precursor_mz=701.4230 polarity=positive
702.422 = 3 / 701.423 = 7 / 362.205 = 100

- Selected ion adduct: [2M+Na]+
- Enter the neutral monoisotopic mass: 339.2158
- Which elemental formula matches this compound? C17H29N3O4
- Product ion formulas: 362.205 C17H29N3NaO4+
- MS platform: Bruker timsTOF Pro 2
- Energy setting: 20 eV
- Collision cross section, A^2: 283.9
